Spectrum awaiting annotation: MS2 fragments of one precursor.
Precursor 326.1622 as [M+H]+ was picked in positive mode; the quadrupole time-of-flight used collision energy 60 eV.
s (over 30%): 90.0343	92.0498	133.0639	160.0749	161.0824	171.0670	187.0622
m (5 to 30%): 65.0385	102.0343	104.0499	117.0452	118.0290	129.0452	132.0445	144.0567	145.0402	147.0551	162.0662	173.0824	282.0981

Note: [M+H]+ assumed; M = 326.1622 - 1.0073 = 325.1549 Da.
Elemental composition C17H19N5O2 (+3.2 ppm, RDBE 11), picked from 30 formulas within 10 ppm.
Product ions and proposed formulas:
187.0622 C9H7N4O+, loss of C8H13NO
171.0670 C9H7N4+, loss of C8H13NO2
161.0824 C8H9N4+, loss of C9H11NO2
145.0402 C8H5N2O+, loss of C9H15N3O
132.0445 C8H6NO+, loss of C9H14N4O
92.0498 C6H6N+, loss of C11H14N4O2
90.0343 C6H4N+, loss of C11H16N4O2
Substructures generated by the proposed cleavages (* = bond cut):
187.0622 *C(=O)Nc1cccc(-n2cnnc2)c1
161.0824 *Nc1cccc(-n2cnnc2)c1
92.0498 *Nc1cccc(*)c1
90.0343 *Nc1cccc(*)c1
The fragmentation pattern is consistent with CCC(CC)c1cc(C(=O)Nc2cccc(-n3cnnc3)c2)on1, formula C17H19N5O2.
